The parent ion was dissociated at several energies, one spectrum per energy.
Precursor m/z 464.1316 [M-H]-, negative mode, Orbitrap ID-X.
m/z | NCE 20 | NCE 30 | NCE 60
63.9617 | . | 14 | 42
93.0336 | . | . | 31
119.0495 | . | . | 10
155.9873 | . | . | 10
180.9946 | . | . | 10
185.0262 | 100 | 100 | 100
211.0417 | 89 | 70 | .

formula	C21H27N3O5S2
smiles	CCOc1ccc(S(=O)(=O)C2CS(=O)(=O)CC2N2CCN(c3ccccn3)CC2)cc1
name	(3R,4S)-3-[(4-ethoxyphenyl)sulfonyl]-4-[4-(2-pyridyl)piperazino]tetrahydro-1H-1lambda~6~-thiophene-1,1-dione
